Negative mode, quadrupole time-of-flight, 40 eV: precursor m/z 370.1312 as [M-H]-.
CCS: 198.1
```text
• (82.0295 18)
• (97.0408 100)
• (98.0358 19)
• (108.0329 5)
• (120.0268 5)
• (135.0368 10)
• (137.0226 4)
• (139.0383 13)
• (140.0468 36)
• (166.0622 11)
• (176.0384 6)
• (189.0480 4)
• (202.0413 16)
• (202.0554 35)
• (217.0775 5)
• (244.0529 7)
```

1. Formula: C18H18FN5O3
2. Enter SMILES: Cc1cc(NC(=O)N2CCCC(c3nc(-c4ccc(F)cc4)no3)C2)no1
